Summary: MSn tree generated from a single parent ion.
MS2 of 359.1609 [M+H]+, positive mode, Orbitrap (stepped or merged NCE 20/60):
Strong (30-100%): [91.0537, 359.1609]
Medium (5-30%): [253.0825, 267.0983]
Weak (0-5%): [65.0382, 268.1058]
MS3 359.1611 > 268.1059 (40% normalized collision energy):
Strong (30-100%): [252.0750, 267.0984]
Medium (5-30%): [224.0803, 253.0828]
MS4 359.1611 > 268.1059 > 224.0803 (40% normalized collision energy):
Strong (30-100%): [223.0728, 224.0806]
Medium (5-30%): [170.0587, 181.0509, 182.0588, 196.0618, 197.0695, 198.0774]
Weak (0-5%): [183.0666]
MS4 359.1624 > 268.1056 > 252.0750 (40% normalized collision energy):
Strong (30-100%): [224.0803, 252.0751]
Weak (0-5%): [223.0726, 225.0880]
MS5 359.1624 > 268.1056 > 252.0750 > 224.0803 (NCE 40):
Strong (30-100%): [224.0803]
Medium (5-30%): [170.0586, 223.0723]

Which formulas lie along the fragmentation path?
C20H19N6O+ -(C7H7)-> C13H12N6O+ -(C2H4O)-> C11H8N6+
C20H19N6O+ -(C7H7)-> C13H12N6O+ -(CH4)-> C12H8N6O+ -(CO)-> C11H8N6+
{"formula": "C20H18N6O", "smiles": "COc1ccc(Nc2nc(NCc3ccccc3)c3nccnc3n2)cc1"}
